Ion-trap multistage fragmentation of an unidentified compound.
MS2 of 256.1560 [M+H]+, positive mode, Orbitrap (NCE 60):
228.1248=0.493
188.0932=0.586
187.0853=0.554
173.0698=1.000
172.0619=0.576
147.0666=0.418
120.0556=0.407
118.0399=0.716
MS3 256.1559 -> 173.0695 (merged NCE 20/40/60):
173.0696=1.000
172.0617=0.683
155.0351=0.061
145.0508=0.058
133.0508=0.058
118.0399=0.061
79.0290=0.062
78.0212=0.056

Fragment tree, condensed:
C14H18N5+ -(C6H11)-> C8H7N5+
Identify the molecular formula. C14H17N5
Structure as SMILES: Cc1nn(C)c2nc(NCC3CCC3)c(C#N)cc12
